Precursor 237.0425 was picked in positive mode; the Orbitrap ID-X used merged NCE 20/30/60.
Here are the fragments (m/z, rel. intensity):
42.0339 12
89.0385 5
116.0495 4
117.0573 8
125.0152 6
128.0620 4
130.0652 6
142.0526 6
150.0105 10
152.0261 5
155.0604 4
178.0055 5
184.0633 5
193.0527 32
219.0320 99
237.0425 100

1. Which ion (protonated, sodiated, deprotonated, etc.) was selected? [M+H]+
2. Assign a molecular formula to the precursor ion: C11H10ClN2O2+
3. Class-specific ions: 125.0152 = chlorobenzyl
4. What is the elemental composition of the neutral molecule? C11H9ClN2O2
5. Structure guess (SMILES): Cn1cc(C(=O)O)c(-c2ccccc2Cl)n1
